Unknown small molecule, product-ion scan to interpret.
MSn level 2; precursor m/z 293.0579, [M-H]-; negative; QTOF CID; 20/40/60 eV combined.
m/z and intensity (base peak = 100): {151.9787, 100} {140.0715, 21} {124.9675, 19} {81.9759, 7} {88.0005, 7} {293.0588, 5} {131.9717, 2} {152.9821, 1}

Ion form [M-H]-; neutral M computed as 293.0579 + 1.0073 = 294.0652.
How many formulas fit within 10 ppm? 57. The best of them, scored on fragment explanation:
C11H13F3N2O2S +0.7 ppm, 100%
C9H16ClN4O3P +1.1 ppm, 96%
C8H12ClFN6O3 +2.8 ppm, 96%
C8H15ClN6O2S -4.7 ppm, 99%
C8H14N4O6S +6.0 ppm, 100%
C11H13F3N2O2S and C8H14N4O6S explain the fragments about equally well. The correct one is C11H13F3N2O2S (+0.7 ppm, RDBE 5).
Going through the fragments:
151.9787 C4HF3NS-, loss of C7H11NO2
140.0715 C7H10NO2-, loss of C4H2F3NS
81.9759 C3NS-, loss of C8H12F3NO2
Annotated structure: N-[(1-hydroxycyclopentyl)methyl]-5-(trifluoromethyl)-1,3-thiazole-4-carboxamide (C11H13F3N2O2S), O=C(NCC1(O)CCCC1)c1ncsc1C(F)(F)F
